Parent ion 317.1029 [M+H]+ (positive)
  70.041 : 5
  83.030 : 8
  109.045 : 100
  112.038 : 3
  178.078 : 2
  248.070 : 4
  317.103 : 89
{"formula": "C13H12F4N4O", "fragments": "248.070 C11H10F4NO+; 112.038 C3H5F3N+; 70.041 C2H4N3+", "smiles": "n1cnn(CC(=O)N(Cc2ccc(F)cc2)CC(F)(F)F)c1", "instrument": "Bruker timsTOF Pro 2", "collision_energy": "20/40/60 eV combined", "ccs": "171.4"}
